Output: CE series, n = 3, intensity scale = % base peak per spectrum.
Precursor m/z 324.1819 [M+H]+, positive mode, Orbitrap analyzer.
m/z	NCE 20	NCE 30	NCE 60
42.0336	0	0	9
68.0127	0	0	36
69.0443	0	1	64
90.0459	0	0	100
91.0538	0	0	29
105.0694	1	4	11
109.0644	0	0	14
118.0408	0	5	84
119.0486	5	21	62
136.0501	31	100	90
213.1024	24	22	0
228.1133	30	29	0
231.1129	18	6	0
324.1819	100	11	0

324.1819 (C18H22N5O+) rules the low-energy spectrum, and 90.0459 (C7H6+) rules the high-energy one.
{"fragments": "228.1133 C13H14N3O+; 213.1024 C13H13N2O+; 136.0501 C6H6N3O+; 119.0486 C8H7O+; 91.0538 C7H7+; 90.0459 C7H6+", "formula": "C18H21N5O", "smiles": "Cc1cc(C)n(Cc2cccc(C(=O)Nc3c(C)n[nH]c3C)c2)n1"}
